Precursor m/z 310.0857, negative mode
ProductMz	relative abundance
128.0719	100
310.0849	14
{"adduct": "[M-H]-", "formula": "C15H18ClNO4", "smiles": "C1CCCC1(NC(=O)Cc1cc(Cl)ccc1OC)C(=O)O", "instrument": "Bruker timsTOF Pro 2", "collision_energy": "20/40/60 eV combined", "ccs": "172.9"}
